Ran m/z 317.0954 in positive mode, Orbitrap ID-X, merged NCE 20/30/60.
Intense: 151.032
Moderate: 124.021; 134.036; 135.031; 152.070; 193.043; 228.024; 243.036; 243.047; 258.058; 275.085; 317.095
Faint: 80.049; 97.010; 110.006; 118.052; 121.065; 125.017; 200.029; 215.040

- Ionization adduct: [M+H]+
- Composition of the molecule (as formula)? C16H16N2O3S
- Can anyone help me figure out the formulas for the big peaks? 275.085 C14H15N2O2S+; 151.032 C7H7N2S+; 124.021 C6H6NS+
- Top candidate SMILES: COc1ccc(C2CC(c3ccsc3)=NN2C(C)=O)cc1O
